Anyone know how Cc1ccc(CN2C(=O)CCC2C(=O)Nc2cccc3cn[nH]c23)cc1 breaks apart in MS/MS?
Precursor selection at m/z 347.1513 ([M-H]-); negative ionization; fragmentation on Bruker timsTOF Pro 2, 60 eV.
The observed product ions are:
158.0360 7 C8H4N3O-
157.0273 3
132.0566 100 C7H6N3-
131.0485 17 C9H7O-
105.0438 7
Ion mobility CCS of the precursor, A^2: 199.5
